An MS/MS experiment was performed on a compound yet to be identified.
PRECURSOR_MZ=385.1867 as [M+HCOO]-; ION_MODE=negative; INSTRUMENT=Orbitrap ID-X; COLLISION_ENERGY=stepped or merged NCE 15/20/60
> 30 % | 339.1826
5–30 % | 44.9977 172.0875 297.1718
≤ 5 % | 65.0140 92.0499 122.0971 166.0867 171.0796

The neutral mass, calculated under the [M+HCOO]- assumption, is 385.1867 - 44.9982 = 340.1885 Da.
Entry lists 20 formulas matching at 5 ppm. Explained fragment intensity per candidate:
C9H22F2N10O2 -3.0 ppm, 88%
C19H24N4O2 -4.2 ppm, 100%
C10H26FN8O2P -4.5 ppm, 88%
We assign C19H24N4O2, which fits the MS/MS peaks best (-4.2 ppm; RDBE = 10).
Peak-by-peak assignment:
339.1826 C19H23N4O2-, loss of formic acid from the adduct (CH2O2)
297.1718 C17H21N4O-, loss of C3H4O3
172.0875 C10H10N3-, loss of C10H15NO4
171.0796 C10H9N3-, loss of C10H16NO4
Q: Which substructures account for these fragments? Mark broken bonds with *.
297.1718 *NC1(C(=O)Nc2cc(C)n(-c3ccccc3)n2)CCCCC1
172.0875 *Nc1cc(C)n(-c2ccccc2)n1
171.0796 *Nc1cc(C)n(-c2ccccc2)n1
Hit: 1-acetamido-N-(5-methyl-1-phenyl-1H-pyrazol-3-yl)cyclohexane-1-carboxamide, C19H24N4O2, CC(=O)NC1(C(=O)Nc2cc(C)n(-c3ccccc3)n2)CCCCC1
